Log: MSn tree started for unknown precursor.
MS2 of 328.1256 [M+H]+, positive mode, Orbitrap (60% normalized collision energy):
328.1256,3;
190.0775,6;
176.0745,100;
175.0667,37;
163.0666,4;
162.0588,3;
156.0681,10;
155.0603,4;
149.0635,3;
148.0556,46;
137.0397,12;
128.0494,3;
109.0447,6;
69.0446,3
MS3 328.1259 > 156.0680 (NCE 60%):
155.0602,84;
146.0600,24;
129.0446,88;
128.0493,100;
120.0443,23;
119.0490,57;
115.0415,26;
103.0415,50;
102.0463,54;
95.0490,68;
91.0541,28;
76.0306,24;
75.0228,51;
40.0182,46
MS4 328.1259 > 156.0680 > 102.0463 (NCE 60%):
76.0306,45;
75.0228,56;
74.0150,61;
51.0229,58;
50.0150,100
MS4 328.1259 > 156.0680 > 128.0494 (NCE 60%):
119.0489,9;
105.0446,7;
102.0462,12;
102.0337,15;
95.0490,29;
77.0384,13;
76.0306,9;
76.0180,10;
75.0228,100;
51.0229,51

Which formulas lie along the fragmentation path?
C18H16F2N3O+ -(C8H8F2NO)-> C10H8N2+ -(C2H2N2)-> C8H6+
C18H16F2N3O+ -(C8H8F2NO)-> C10H8N2+ -(CH2N)-> C9H6N+
formula	C18H15F2N3O
smiles	Cc1ccc(F)cc1C(=O)NCc1ccc(-n2ccnc2)c(F)c1
